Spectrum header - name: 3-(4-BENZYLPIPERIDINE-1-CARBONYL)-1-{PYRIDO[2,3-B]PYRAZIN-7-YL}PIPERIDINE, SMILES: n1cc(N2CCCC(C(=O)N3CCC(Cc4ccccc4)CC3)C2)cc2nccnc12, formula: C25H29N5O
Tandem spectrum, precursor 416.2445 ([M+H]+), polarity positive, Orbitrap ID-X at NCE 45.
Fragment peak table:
peakList <- data.frame(moz = c(91.0540, 117.0698, 146.0712, 173.0820, 174.1276, 176.1433, 185.0820, 187.0979, 202.1226, 213.1136, 214.1213, 215.1292, 230.1537, 241.1084, 243.1241, 416.2444),
  y = c(30, 10, 4, 6, 6, 36, 4, 3, 10, 100, 3, 13, 4, 19, 6, 44))
